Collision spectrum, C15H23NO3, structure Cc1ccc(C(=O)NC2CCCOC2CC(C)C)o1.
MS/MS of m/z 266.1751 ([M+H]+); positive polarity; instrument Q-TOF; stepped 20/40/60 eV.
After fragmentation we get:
126.055:999[C6H8NO2+] 109.029:867[C6H5O2+] 266.176:857[C15H24NO3+] 81.070:383[C6H9+] 141.128:170[C9H17O+] 123.117:117[C9H15+] 79.054:100[C6H7+] 67.054:83[C5H7+] 95.085:52[C7H11+] 83.049:51[C5H7O+] 71.049:41[C4H7O+] 85.065:32[C5H9O+] 77.038:30[C6H5+] 97.101:24[C7H13+]
Collision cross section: 164.2
